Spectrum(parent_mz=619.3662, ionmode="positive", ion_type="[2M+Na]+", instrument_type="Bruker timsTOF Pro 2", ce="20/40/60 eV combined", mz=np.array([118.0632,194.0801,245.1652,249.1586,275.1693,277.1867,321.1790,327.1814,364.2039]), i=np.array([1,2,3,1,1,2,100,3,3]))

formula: C15H26N2O4
smiles: COCC1(C(=O)O)CCCN1CC(=O)N1CCCCCC1
